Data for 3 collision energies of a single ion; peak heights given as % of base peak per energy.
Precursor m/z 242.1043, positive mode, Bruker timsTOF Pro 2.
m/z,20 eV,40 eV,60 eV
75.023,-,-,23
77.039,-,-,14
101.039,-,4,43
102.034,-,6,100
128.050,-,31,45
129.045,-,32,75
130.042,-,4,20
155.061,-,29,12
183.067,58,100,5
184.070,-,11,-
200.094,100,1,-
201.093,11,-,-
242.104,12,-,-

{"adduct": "[M+H]+", "fragments": "200.094 C10H10N5+; 183.067 C10H7N4+; 77.039 C6H5+", "formula": "C12H11N5O", "smiles": "CC(=O)NCc1nc2c3ccccc3ncn2n1", "name": "N-({[1,2,4]triazolo[1,5-c]quinazolin-2-yl}methyl)acetamide"}
